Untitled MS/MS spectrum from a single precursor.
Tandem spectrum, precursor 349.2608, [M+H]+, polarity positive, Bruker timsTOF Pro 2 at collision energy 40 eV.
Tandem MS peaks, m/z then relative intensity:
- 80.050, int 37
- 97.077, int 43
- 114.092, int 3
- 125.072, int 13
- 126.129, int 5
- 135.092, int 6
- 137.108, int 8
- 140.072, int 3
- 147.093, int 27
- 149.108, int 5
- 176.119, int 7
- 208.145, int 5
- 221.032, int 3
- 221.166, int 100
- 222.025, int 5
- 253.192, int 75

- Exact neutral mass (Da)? 348.2525
- What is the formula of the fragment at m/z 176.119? C10H14N3+
- Loss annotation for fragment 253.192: C5H8N2
- Deduce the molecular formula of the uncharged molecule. C19H32N4O2
- Rings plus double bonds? 6
- Substructures: amide, methoxy, tertiary amine, pyrrolidine, imidazole
- Suggested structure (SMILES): COC1CC(c2nc(C)c(C)[nH]2)N(CC(=O)NCC2CCCCC2)C1
